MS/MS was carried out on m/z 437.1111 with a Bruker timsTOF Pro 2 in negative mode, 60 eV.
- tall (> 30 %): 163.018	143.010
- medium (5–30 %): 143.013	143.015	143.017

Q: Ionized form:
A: [M+HCOO]-
Q: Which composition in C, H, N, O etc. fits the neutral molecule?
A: C20H16F4N2O2
Q: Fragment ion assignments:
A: 163.018 C7H3F4-
Q: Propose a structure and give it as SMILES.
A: Cc1ccc(-c2nc(CCNC(=O)c3ccc(C(F)(F)F)c(F)c3)co2)cc1
